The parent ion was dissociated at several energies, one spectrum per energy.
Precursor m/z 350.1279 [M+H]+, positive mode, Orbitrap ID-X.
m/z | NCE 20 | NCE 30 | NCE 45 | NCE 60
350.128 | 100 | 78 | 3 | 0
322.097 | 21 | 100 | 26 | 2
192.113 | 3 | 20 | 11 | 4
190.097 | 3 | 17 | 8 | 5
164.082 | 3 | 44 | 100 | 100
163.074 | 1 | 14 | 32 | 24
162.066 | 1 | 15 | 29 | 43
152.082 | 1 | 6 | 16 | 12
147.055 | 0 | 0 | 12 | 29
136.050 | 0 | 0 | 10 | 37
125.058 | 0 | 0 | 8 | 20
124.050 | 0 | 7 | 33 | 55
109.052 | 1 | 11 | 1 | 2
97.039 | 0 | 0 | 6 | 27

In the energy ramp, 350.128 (C15H20N5O3S+) starts as the base peak and 164.082 (C8H10N3O+) ends as it.
Q: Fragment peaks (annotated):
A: 322.097 C13H16N5O3S+, 192.113 C10H14N3O+, 190.097 C10H12N3O+, 164.082 C8H10N3O+, 163.074 C8H9N3O+, 162.066 C8H8N3O+, 152.082 C7H10N3O+, 147.055 C8H7N2O+
Q: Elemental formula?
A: C15H19N5O3S
Q: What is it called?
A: N-[1-(3-ETHOXYPYRAZIN-2-YL)PYRROLIDIN-3-YL]PYRIDINE-3-SULFONAMIDE
Q: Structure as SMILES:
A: c1cnc(N2CCC(NS(=O)(=O)c3cccnc3)C2)c(OCC)n1
